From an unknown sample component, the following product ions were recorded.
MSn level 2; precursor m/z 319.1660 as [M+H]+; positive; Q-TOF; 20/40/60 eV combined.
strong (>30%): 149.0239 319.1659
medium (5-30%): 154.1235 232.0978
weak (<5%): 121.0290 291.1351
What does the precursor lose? C4H9NO (morpholine) to 232.0978
What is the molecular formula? C17H22N2O4
Connectivity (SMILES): CC1C(N2CCOCC2)CCN1C(=O)c1cccc2c1OCO2
